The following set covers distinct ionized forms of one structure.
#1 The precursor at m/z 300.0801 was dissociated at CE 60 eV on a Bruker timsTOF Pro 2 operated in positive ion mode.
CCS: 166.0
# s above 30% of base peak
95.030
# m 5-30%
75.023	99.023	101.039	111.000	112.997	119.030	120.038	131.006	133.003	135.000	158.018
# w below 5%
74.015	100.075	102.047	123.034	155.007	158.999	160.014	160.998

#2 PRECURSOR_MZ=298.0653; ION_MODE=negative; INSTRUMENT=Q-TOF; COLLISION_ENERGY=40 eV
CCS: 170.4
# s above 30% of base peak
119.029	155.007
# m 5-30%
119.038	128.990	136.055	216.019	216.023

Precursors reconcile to 299.0728 from 300.0801 as [M+H]+, 299.0726 from 298.0653 as [M-H]-.
FORMULA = C14H15ClFNO3
FRAGMENTS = from the [M-H]- precursor, 216.023 C9H8ClFNO2-, 155.007 C8H5ClF-, 128.990 C6H3ClF-, 119.029 C8H4F-
SMILES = C=CCCC(=O)NC(CC(=O)O)c1ccc(Cl)c(F)c1
